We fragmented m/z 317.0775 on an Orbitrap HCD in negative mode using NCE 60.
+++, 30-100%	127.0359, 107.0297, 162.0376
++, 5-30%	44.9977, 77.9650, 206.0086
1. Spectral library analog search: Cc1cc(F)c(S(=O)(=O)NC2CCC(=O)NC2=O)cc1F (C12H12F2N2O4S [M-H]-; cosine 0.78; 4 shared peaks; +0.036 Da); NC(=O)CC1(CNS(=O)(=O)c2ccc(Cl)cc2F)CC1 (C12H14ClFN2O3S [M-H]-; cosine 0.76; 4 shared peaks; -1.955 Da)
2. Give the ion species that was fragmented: [M-H]-
3. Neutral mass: 318.0850
4. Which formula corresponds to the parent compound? C13H16F2N2O3S
5. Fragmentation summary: 127.0359 C7H5F2-; 107.0297 C7H4F-; 77.9650 NO2S-
